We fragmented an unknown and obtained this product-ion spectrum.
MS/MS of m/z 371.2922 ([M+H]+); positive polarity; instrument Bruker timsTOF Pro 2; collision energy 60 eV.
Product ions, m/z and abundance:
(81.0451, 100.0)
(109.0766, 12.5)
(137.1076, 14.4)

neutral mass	370.2845
fragments	137.1076 C8H13N2+; 109.0766 C6H9N2+; 81.0451 C4H5N2+
formula	C21H34N6
rdbe	8
smiles	CCn1ccnc1CN(Cc1cnn(CC(C)C)c1)C1CC12CCNCC2
